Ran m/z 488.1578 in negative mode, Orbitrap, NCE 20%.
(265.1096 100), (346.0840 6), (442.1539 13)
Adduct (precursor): [M+HCOO]-. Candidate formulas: C24H21N5O4 (+0.5 ppm), C14H27F2N7O3S2 (+2.5 ppm), C15H27ClFN5O7 (+2.9 ppm); 100 CHNOPSFCl formulas within 5 ppm. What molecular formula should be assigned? C24H21N5O4. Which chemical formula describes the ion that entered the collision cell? C25H22N5O6-. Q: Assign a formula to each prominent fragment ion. 442.1539 C24H20N5O4-, 346.0840 C19H12N3O4-, 265.1096 C15H13N4O-. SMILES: Cc1cc(C)n(-c2nc(-c3ccccc3)cc(=O)n2CC(=O)Nc2ccc3c(c2)OCO3)n1.
